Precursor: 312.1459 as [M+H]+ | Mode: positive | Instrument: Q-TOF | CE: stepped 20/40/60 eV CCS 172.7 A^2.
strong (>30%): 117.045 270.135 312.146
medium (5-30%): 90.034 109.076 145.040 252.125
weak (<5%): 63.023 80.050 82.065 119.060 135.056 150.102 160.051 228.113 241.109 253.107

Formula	C16H17N5O2
Smiles	Cc1nc(C2CCCN(C(=O)c3ccc(C#N)c(C)n3)C2)no1
Name	2-methyl-6-[3-(5-methyl-1,2,4-oxadiazol-3-yl)piperidine-1-carbonyl]pyridine-3-carbonitrile
